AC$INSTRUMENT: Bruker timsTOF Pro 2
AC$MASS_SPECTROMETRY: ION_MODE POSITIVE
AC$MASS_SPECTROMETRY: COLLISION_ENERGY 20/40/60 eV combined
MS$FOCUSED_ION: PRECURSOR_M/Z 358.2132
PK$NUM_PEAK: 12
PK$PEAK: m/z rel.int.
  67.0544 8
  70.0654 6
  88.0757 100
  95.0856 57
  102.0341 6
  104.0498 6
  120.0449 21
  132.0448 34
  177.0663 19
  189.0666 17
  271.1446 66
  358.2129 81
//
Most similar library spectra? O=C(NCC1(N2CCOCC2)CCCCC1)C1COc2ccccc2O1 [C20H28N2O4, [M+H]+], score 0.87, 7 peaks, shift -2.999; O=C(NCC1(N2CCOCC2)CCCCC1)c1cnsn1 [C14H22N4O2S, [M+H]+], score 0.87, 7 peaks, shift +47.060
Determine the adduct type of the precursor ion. [M+H]+
Top-ranked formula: C20H27N3O3
Write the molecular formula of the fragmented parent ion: C20H28N3O3+
Fragmentation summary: 271.1446 C16H19N2O2+, 132.0448 C8H6NO+, 120.0449 C7H6NO+, 95.0856 C7H11+, 88.0757 C4H10NO+
Deduced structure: N#Cc1ccccc1OCC(=O)NCC1(N2CCOCC2)CCCCC1
